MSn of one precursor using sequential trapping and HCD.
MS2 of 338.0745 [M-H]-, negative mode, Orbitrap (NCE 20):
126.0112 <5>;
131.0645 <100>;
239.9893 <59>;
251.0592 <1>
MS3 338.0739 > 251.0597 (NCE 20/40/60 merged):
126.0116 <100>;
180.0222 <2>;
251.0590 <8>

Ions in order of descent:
C15H17ClN3O2S- -(C3H5NS)-> C12H12ClN2O2-
Formula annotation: C15H18ClN3O2S. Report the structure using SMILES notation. CCN=C1SC(C(=O)Nc2ccc(Cl)cc2)CC(=O)N1CC.
